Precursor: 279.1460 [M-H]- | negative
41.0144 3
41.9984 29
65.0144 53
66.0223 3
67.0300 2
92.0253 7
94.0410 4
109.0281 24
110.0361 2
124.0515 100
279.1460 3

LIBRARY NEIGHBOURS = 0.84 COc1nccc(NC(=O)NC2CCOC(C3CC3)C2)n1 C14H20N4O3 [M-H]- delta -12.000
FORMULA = C13H20N4O3
DIAGNOSTIC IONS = 41.9984 = cyanate
SMILES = COc1nccc(NC(=O)NC2CCOC(C)(C)C2)n1
INSTRUMENT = Orbitrap ID-X, MSn scans merged into one pseudo-MS2
COLLISION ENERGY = merged NCE 20/30/40/60
